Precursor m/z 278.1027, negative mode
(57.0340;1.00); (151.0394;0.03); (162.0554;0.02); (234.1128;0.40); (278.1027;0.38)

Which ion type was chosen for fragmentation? [M-H]-
What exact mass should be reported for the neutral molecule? 279.1107
Formula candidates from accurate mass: C8H18N5O4P (+1.2 ppm), C15H18FNOS (+2.4 ppm), C14H17NO5 (-2.5 ppm), C10H13F4N5 (-2.6 ppm); 7 CHNOPSFCl formulas within 5 ppm
Based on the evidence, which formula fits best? C14H17NO5
Major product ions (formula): 234.1128 C13H16NO3-; 57.0340 C3H5O-
Deduced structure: C(=O)(c1ccccc1OC)N1CCOCC1CC(=O)O
MS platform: Orbitrap ID-X
CE: NCE 20/30/60 merged
